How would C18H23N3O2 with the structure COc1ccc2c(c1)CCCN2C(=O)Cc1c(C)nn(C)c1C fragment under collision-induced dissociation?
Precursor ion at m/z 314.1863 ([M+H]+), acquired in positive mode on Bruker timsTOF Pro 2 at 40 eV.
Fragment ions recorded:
82.066 3 C5H8N+
123.092 100 C7H11N2+
136.076 6 C8H10NO+
148.076 4 C9H10NO+
151.087 6 C8H11N2O+
164.108 2 C10H14NO+
314.188 4 C18H24N3O2+
